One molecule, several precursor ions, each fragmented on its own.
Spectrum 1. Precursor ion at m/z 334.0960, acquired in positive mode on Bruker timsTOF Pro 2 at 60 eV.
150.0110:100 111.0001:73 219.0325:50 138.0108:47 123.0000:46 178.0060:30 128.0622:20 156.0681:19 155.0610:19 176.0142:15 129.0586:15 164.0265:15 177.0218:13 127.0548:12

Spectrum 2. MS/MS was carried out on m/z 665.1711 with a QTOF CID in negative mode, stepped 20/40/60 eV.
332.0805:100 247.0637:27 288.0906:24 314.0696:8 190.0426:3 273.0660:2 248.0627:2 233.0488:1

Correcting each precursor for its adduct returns 333.0887 from 334.0960 as [M+H]+, 333.0892 from 665.1711 as [2M-H]-.
State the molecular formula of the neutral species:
C16H16ClN3O3
Annotate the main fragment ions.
from the [M+H]+ precursor, 219.0325 C11H8ClN2O+, 177.0218 C9H6ClN2+, 156.0681 C10H8N2+, 155.0610 C10H7N2+, 111.0001 C6H4Cl+
Which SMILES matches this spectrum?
Cc1nn(-c2ccc(Cl)cc2)cc1C(=O)N(CC(=O)O)C1CC1
Which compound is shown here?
2-{1-[1-(4-chlorophenyl)-3-methyl-1H-pyrazol-4-yl]-N-cyclopropylformamido}acetic acid
